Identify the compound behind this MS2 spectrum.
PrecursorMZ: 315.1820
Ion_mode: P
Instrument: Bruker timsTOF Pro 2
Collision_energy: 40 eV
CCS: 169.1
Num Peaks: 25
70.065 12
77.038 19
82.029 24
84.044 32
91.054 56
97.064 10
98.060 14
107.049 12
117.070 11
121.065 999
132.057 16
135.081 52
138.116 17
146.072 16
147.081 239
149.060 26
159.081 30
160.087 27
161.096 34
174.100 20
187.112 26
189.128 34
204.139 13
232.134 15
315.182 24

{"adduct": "[M+H]+", "neutral_mass": "314.1743", "precursor_ion": "C17H23N4O2+", "fragments": "147.081 C10H11O+; 121.065 C8H9O+; 91.054 C7H7+", "diagnostic_ions": "121.065 = methoxybenzyl, 91.054 = benzyl/tropylium", "formula": "C17H22N4O2", "rdbe": "9", "groups": "amide, methoxy, benzene ring, piperidine", "smiles": "COc1ccc(CC2CCCN(C(=O)c3cnnn3C)C2)cc1"}
